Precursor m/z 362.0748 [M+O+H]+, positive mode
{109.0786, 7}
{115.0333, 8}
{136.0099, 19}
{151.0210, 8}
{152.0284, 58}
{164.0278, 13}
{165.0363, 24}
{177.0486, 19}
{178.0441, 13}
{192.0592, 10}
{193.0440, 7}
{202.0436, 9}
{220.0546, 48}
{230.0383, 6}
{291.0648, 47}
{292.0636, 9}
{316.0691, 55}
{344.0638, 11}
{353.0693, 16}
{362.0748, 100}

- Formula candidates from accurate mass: C17H10F3N3O2 (+0.3 ppm), C15H15N5OS2 (+2.3 ppm), C12H19ClF2NO4P (+5.2 ppm), C23H8FN3 (+6.9 ppm), C15H9F6N3 (+7.4 ppm); 94 CHNOPSFCl formulas within 10 ppm
- Formula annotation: C15H15N5OS2
- Formula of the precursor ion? C15H16N5O2S2+
- Name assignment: N-(3-methyl-1,2-thiazol-4-yl)-1-{thieno[2,3-d]pyrimidin-4-yl}pyrrolidine-2-carboxamide
- Canonical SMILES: Cc1nscc1NC(=O)C1CCCN1c1ncnc2sccc12
- MS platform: Bruker timsTOF Pro 2
- CE: stepped 20/40/60 eV
- CCS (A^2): 151.1
